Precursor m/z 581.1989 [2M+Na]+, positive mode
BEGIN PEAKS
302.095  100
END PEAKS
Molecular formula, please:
C13H17N3O2S
Instrument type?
Bruker timsTOF Pro 2
Which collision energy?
20 eV
Collision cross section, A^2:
239.7
